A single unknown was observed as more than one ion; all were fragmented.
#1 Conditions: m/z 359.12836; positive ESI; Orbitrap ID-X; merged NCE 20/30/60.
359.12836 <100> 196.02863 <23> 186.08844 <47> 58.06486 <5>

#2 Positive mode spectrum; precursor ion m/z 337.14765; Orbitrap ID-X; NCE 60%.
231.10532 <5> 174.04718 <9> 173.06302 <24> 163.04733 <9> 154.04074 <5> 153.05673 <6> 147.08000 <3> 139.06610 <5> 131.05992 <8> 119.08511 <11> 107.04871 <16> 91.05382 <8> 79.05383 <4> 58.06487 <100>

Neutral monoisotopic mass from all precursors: 336.1391 from 359.12836 as [M+Na]+; 336.1404 from 337.14765 as [M+H]+.
{"formula": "C16H18F2N4O2", "fragments": "from the [M+H]+ precursor, 174.04718 C6H6F2N3O+; 173.06302 C6H7F2N4+; 119.08511 C9H11+; 107.04871 C7H7O+; 58.06487 C3H8N+", "smiles": "CC1COc2ccccc2CN1C(=O)Nc1ccn(CC(F)F)n1", "name": "N-[1-(2,2-difluoroethyl)-1H-pyrazol-3-yl]-3-methyl-2,3,4,5-tetrahydro-1,4-benzoxazepine-4-carboxamide"}
